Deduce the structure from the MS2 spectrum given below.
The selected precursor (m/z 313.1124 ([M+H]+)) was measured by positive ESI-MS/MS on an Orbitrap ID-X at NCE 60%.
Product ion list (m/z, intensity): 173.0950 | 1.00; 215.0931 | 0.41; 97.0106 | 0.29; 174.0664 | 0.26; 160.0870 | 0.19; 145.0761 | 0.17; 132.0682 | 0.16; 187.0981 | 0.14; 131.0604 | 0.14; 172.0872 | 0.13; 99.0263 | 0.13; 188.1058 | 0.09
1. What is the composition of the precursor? C16H17N4OS+
2. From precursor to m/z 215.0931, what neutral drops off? C5H6S
3. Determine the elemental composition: C16H16N4OS
4. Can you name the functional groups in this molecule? amide; pyridine; thiophene; pyrazole
5. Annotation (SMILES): Cn1cc(-c2cc(CNC(=O)Cc3cccs3)ccn2)cn1
